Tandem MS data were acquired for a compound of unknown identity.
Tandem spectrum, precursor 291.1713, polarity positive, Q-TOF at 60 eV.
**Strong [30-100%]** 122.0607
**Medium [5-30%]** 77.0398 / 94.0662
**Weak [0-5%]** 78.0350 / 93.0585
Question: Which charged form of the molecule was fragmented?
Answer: [M+H]+
Question: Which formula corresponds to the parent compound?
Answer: C16H22N2O3
Question: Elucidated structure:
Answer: Cc1ccc(C(=O)N2C(C(=O)O)CC3CCCCC32)n1C
